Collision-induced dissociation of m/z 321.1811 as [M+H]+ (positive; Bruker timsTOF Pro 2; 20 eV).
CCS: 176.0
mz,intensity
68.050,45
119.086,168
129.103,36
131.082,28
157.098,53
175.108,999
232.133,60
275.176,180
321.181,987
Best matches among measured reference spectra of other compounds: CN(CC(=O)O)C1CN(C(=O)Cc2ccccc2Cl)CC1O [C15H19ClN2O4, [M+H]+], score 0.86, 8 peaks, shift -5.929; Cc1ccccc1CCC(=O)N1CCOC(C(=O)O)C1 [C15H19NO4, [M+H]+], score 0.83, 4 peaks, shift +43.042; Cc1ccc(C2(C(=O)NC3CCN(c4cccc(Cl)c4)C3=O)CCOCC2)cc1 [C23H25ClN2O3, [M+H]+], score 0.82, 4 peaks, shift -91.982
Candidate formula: C17H24N2O4
Annotation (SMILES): Cc1ccc(C)c(CC(=O)N2CC(O)C(N(C)CC(=O)O)C2)c1
